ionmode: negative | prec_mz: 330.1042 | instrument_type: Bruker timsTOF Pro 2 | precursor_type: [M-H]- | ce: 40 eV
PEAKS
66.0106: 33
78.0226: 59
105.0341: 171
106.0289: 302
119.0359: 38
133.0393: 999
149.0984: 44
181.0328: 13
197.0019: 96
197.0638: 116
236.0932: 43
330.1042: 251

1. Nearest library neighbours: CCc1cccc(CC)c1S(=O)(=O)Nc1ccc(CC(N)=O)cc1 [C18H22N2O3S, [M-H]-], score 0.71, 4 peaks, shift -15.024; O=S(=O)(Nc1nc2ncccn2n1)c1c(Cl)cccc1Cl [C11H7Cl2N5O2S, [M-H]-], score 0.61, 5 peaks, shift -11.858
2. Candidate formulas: C9H16F3N5O5 (+3.4 ppm), C15H17N5O2S (+3.6 ppm), C22H18ClN (-3.9 ppm); 57 CHNOPSFCl formulas within 10 ppm
3. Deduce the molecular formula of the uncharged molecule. C15H17N5O2S
4. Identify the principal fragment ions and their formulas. 197.0638 C10H13O2S-; 197.0019 C5H3N5O2S-; 119.0359 C5H3N4-
5. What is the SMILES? c1cnc2nc(NS(=O)(=O)c3ccccc3C(C)(C)C)nn2c1
